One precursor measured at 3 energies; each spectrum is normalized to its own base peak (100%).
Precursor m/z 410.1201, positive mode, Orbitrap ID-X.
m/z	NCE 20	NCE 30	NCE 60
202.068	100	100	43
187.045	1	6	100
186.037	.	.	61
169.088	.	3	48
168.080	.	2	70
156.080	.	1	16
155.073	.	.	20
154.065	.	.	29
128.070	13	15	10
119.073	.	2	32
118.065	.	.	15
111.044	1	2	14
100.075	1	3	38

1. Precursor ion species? [M+H]+
2. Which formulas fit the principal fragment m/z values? 168.080 C12H10N+, 128.070 C6H10NO2+, 119.073 C8H9N+, 118.065 C8H8N+, 111.044 C6H7O2+, 100.075 C5H10NO+
3. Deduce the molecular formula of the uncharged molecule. C18H23N3O4S2
4. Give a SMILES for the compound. CC(NC(=O)CCCCC(N)=O)c1ccccc1NS(=O)(=O)c1cccs1
